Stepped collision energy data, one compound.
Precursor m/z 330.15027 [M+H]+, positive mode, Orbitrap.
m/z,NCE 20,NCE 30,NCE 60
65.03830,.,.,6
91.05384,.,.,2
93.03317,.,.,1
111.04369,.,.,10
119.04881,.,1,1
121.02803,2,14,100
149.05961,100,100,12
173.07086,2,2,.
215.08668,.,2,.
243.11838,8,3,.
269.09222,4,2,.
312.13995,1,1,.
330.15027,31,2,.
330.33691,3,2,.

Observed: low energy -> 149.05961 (C9H9O2+) base peak; high energy -> 121.02803 (C7H5O2+) base peak.
{"fragments": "149.05961 C9H9O2+; 121.02803 C7H5O2+", "formula": "C19H20FNO3", "smiles": "c1cc(OCC)ccc1C(=O)N1CCOC(c2cccc(F)c2)C1"}
